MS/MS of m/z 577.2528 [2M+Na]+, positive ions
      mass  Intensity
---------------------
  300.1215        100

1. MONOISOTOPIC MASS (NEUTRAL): 277.1314
2. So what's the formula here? C15H19NO4
3. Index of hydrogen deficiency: 7
4. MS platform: Bruker timsTOF Pro 2
5. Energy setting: 20/40/60 eV combined
6. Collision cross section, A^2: 221.1
